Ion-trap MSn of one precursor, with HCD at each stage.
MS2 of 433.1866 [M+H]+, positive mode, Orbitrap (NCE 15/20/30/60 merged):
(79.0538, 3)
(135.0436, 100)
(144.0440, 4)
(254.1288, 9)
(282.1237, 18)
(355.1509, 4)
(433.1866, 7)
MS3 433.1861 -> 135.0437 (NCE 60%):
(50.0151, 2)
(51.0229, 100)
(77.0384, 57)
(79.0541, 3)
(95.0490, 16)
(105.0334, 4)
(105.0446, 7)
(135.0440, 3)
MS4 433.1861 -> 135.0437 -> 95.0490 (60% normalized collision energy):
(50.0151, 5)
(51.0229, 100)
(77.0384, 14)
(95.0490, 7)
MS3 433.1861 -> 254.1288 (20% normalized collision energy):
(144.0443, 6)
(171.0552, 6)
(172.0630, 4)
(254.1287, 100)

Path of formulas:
C24H25N4O4+ -(C16H18N4O2)-> C8H7O2+ -(C2O)-> C6H7O+
C24H25N4O4+ -(C9H9NO3)-> C15H16N3O+
Formula: C24H24N4O4
Smiles: CC(C)Cc1nnc(-c2cc3ccccc3n2CC(=O)NCc2ccc3c(c2)OCO3)o1
